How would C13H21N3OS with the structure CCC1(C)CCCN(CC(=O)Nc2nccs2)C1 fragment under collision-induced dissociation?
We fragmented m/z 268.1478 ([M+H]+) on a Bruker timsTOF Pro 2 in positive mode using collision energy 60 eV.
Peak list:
- +++ (over 30%): 69.070 [C5H9+],140.144 [C9H18N+]
- ++ (5 to 30%): 70.065 [C4H8N+],81.071 [C6H9+],82.065 [C5H8N+],84.081 [C5H10N+],96.081 [C6H10N+],97.088 [C6H11N+],97.101 [C7H13+],98.097 [C6H12N+],101.017 [C3H5N2S+],110.097 [C7H12N+],111.105 [C7H13N+]
- + (up to 5%): 67.055 [C5H7+],68.050 [C4H6N+],79.054 [C6H7+],86.007 [C3H4NS+],93.070 [C7H9+],95.087 [C7H11+],168.138 [C10H18NO+]
Collision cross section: 162.3
